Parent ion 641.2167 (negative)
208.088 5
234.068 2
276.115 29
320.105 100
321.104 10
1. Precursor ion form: [2M-H]-
2. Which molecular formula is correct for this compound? C18H15N3O3
3. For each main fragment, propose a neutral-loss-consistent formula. 320.105 C18H14N3O3-; 276.115 C17H14N3O-; 208.088 C13H10N3-
4. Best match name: 2-{[3-(1H-1,3-benzodiazol-2-yl)phenyl]carbamoyl}cyclopropane-1-carboxylic acid
5. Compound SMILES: C1(C(=O)Nc2cccc(-c3nc4ccccc4[nH]3)c2)CC1C(=O)O
6. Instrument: Bruker timsTOF Pro 2
7. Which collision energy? stepped 20/40/60 eV
8. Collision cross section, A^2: 258.3
